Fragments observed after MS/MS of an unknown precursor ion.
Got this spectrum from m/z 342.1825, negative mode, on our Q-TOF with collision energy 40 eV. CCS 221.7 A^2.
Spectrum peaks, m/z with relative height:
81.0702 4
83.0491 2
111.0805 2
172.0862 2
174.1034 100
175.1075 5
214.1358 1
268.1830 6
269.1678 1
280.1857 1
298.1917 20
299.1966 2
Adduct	[M-H]-
Neutral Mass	343.1896
Precursor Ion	C19H24N3O3-
Fragments	298.1917 C18H24N3O-; 268.1830 C17H22N3-; 174.1034 C10H12N3-; 81.0702 C6H9-
Formula	C19H25N3O3
Smiles	O=C(O)C1CN(c2cc(C3CC3)nc(C3CC3)n2)CC1C1CCOC1
